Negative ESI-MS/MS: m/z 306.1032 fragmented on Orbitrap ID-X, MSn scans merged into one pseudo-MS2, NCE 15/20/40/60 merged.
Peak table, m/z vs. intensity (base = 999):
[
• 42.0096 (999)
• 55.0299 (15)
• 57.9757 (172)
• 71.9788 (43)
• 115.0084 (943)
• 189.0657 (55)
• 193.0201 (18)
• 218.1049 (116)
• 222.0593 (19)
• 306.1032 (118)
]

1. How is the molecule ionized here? [M-H]-
2. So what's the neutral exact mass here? 307.1103
3. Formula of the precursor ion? C13H16N5O2S-
4. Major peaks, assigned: 115.0084 C2H3N4S-
5. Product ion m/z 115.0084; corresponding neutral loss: C11H13NO2
6. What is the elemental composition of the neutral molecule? C13H17N5O2S
7. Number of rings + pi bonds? 8
8. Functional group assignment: amide, thioether, benzene ring
9. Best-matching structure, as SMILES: CCOc1ccc(NC(=O)C(C)Sc2nnnn2C)cc1
